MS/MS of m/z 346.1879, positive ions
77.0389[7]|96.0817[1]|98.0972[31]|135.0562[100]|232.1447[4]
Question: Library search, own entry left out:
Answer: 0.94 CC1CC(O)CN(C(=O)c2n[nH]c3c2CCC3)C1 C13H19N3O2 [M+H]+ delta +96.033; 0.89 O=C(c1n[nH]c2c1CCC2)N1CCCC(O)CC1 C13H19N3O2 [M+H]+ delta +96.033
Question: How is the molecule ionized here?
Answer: [M+H]+
Question: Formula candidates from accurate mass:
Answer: C17H23N5O3 (+1.5 ppm), C16H27NO7 (+5.4 ppm), C17H23F4N3 (-6.3 ppm), C17H26ClF2N3 (+6.6 ppm); 37 CHNOPSFCl formulas within 10 ppm
Question: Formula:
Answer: C17H23N5O3
Question: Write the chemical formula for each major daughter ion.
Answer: 135.0562 C7H7N2O+, 98.0972 C6H12N+, 77.0389 C6H5+
Question: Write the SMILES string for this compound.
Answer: COCc1nc(C2CCCCCN2C(=O)c2cc(C3CC3)[nH]n2)no1
Question: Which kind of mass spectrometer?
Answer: Bruker timsTOF Pro 2
Question: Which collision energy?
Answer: 40 eV
Question: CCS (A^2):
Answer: 184.7
